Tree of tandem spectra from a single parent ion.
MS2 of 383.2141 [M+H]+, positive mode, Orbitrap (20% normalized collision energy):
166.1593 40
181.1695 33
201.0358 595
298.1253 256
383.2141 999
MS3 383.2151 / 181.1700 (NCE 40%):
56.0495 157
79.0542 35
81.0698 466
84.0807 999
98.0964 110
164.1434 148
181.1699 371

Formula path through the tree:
C20H29F2N2O3+, minus C9H8F2O3 gives C11H21N2+
FORMULA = C20H28F2N2O3
SMILES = FC(F)Oc1cc2c(cc1CNC1CCC(N3CCCCC3)CC1)OCO2
